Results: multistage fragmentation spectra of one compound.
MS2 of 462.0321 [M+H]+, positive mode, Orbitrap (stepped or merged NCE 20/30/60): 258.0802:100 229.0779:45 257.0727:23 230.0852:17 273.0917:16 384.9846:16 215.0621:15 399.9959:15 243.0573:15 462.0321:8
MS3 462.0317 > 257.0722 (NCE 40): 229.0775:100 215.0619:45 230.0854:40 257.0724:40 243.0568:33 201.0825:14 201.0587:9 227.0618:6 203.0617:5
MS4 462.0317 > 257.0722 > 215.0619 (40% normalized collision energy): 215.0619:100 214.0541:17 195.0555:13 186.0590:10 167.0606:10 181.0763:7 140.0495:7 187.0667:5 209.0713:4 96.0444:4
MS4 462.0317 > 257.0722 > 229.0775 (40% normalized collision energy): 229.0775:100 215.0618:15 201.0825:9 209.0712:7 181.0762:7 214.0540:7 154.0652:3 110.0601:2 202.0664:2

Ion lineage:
C16H18FIN3O4+ -(C2H8INO2)-> C14H10FN2O2+ -(C2H2O)-> C12H8FN2O+
C16H18FIN3O4+ -(C2H8INO2)-> C14H10FN2O2+ -(CO)-> C13H10FN2O+
{"formula": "C16H17FIN3O4", "class": "Pyridinecarboxylic acids and derivatives", "smiles": "Cc1cc(C(=O)NOCCO)c(Nc2ccc(I)cc2F)n(C)c1=O"}
